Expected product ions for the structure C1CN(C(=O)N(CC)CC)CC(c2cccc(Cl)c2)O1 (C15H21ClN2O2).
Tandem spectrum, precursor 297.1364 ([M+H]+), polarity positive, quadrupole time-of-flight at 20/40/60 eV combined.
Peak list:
# >30%
100.076 [C5H10NO+],224.048 [C11H11ClNO2+],297.137 [C15H22ClN2O2+]
# 5-30%
72.045 [C3H6NO+],143.073 [C10H9N+],144.103 [C7H14NO2+],162.011 [C9H5ClN+],178.042 [C10H9ClN+],196.053 [C10H11ClNO+]
# <5%
125.016 [C7H6Cl+],180.058 [C10H11ClN+],269.106 [C13H18ClN2O2+]
